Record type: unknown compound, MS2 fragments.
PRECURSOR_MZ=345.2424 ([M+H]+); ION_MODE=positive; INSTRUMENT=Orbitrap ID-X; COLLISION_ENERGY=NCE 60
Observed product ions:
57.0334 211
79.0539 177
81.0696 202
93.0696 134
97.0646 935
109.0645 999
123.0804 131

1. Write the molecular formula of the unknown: C22H32O3
2. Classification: Steroids and steroid derivatives / Steroid esters
3. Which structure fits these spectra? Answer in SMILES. CCC(=O)OC1CCC2C3CCC4=CC(=O)CCC4(C)C3CCC12C
4. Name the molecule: testosterone propionate
